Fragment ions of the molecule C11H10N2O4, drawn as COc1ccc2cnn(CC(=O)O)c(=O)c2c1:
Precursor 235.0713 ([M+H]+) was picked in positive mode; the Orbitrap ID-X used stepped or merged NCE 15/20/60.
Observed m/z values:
dominant, 30-100%: [189.0657 [C10H9N2O2+]]
intermediate, 5-30%: [119.0364, 133.0521, 134.0361, 134.0599, 147.0314, 161.0471, 162.0549, 217.0605 [C11H9N2O3+], 235.0710 [C11H11N2O4+]]
minor, 0-5%: [95.0490, 106.0412, 160.0391 [C9H6NO2+]]
